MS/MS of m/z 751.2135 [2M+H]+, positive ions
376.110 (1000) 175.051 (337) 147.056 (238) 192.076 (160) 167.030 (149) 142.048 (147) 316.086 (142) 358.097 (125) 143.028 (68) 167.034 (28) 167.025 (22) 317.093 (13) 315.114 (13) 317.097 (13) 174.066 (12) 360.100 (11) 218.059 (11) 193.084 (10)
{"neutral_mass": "375.1031", "formula": "C18H15F2N3O4", "smiles": "O=C(O)CC(NC(=O)Cn1c(=O)[nH]c2ccccc21)c1ccc(F)cc1F", "instrument": "Bruker timsTOF Pro 2", "collision_energy": "20/40/60 eV combined", "ccs": "258.5"}
